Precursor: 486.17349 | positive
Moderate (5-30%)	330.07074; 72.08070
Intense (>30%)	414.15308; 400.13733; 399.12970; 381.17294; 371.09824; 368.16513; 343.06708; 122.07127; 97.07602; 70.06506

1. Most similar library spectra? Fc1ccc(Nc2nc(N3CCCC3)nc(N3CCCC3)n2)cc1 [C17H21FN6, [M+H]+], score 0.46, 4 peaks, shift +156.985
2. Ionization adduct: [M+H]+
3. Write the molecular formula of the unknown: C22H27N7O2S2
4. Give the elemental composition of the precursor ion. C22H28N7O2S2+
5. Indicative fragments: 70.06506 = pyrrolinium (proline/pyrrolidine immonium)
6. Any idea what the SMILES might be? CCOC(=O)CSc1nc2ccc(Nc3nc(N4CCCC4)nc(N4CCCC4)n3)cc2s1
7. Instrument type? Orbitrap ID-X
8. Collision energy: NCE 60
